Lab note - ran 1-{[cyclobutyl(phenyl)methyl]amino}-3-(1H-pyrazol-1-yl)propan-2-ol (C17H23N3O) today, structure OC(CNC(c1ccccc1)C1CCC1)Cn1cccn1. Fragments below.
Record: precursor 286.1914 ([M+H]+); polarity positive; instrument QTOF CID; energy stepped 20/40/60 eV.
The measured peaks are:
# Peak m/z,relative abundance %,annotation
286.1918,3,C17H24N3O+
145.1015,30,C11H13+
142.0978,8,C6H12N3O+
125.0713,14,C6H9N2O+
91.0544,100,C7H7+
67.0544,4,C5H7+
65.0389,2,C5H5+
